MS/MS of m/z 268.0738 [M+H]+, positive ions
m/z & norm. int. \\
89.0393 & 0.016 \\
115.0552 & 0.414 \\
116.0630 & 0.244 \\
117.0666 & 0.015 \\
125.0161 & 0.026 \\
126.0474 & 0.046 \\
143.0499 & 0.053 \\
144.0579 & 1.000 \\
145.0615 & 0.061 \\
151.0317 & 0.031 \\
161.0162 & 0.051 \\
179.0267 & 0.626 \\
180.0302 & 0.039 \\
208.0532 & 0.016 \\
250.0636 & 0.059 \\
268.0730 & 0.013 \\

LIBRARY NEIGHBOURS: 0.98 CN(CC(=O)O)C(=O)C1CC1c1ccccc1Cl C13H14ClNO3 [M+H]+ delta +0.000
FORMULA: C13H14ClNO3
SMILES: O=C(O)CCNC(=O)C1CC1c1ccccc1Cl
INSTRUMENT: Bruker timsTOF Pro 2
COLLISION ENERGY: stepped 20/40/60 eV
CCS: 157.6
